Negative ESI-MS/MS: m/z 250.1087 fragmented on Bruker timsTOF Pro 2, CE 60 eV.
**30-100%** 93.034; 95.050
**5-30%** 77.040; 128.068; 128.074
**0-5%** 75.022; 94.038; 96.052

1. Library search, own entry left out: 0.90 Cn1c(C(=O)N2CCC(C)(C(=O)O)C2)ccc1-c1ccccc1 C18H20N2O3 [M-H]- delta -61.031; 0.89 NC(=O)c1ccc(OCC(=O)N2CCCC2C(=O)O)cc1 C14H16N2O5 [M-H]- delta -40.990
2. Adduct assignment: [M-H]-
3. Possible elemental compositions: C13H17NO4 (+0.9 ppm), C8H18ClN5O2 (+4.3 ppm), C14H13N5 (-4.5 ppm), C7H18N5O3P (+5.0 ppm); 9 CHNOPSFCl formulas within 10 ppm
4. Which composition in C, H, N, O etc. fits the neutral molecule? C13H17NO4
5. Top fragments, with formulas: 95.050 C6H7O-, 93.034 C6H5O-, 77.040 C6H5-
6. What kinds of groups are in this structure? carboxylic acid, amide, pyrrolidine, furan
7. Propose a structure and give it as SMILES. CC1(C(=O)O)CCN(C(=O)CCc2ccco2)C1
